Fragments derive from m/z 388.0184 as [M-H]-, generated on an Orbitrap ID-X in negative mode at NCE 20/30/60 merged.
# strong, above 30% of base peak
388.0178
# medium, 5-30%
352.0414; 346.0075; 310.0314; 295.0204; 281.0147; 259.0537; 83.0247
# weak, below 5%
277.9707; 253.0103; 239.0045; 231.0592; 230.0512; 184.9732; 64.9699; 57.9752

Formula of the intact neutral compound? C14H16ClN3O4S2. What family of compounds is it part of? Benzene and substituted derivatives / Benzenesulfonamides. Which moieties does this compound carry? amide, alcohol, sulfonamide, benzene ring, thiazole, aryl chloride. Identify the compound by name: PIK-93. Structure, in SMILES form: CC(=O)Nc1nc(C)c(-c2ccc(Cl)c(S(=O)(=O)NCCO)c2)s1.
